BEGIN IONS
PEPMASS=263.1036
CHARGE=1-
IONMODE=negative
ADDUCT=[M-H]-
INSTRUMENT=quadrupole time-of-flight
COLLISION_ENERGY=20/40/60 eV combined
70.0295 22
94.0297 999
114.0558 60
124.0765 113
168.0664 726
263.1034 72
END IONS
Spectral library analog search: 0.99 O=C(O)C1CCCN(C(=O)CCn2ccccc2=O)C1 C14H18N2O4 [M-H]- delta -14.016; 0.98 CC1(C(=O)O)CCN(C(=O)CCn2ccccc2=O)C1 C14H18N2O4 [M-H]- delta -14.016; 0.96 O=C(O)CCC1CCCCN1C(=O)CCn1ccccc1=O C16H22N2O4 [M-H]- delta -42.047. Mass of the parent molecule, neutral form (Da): 264.1110. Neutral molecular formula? C13H16N2O4. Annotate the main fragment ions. 168.0664 C8H10NO3-, 124.0765 C7H10NO-, 114.0558 C5H8NO2-, 94.0297 C5H4NO-. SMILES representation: C1CC(C(=O)O)CN1C(=O)CCn1ccccc1=O.
